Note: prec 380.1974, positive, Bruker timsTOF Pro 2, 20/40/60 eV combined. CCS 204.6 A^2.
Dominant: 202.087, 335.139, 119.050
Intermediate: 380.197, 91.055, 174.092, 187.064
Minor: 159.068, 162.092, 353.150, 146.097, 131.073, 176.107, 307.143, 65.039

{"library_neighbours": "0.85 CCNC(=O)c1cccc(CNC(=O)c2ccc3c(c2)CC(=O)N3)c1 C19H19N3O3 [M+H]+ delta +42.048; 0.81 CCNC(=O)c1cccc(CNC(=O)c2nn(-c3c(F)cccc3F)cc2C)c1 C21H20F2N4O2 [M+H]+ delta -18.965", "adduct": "[M+H]+", "neutral_mass": "379.1896", "formula": "C22H25N3O3", "precursor_ion": "C22H26N3O3+", "diagnostic_ions": "91.055 = benzyl/tropylium", "rdbe": "12", "smiles": "CCNC(=O)c1cccc(CNC(=O)c2ccc3c(c2)C(C)(C)C(=O)N3C)c1", "name": "N-{[3-(ethylcarbamoyl)phenyl]methyl}-1,3,3-trimethyl-2-oxo-2,3-dihydro-1H-indole-5-carboxamide"}
